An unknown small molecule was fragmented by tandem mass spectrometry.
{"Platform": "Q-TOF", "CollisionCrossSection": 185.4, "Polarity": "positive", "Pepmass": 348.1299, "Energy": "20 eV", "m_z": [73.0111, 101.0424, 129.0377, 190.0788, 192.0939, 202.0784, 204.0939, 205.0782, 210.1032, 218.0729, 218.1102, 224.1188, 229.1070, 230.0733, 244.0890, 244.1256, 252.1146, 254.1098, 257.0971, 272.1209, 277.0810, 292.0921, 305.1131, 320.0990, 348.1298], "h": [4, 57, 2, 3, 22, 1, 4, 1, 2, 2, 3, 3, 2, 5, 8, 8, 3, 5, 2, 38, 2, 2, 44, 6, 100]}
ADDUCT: [M+H]+
FORMULA: C16H18FN5OS
NAME: N-[5-(5-cyclopropyl-1H-1,2,3,4-tetrazol-1-yl)-2-fluorophenyl]-1-(methylsulfanyl)cyclobutane-1-carboxamide
SMILES: CSC1(C(=O)Nc2cc(-n3nnnc3C3CC3)ccc2F)CCC1
